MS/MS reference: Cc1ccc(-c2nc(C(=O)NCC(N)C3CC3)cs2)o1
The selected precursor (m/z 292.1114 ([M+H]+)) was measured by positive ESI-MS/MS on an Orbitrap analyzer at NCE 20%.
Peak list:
30-100%: 275.0850 | 5-30%: 67.0541 209.0378 221.0379 257.0741 | 0-5%: 258.0585 274.1016 292.1123
